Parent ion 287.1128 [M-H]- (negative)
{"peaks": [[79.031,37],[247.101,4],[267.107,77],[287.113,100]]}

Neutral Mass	288.1198
Formula	C12H15F3N4O
Rdbe	6
Smiles	O=C(NC1CCCN(CC(F)(F)F)C1)c1cncnc1
Instrument	Bruker timsTOF Pro 2
Collision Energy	stepped 20/40/60 eV
Ccs	162.1
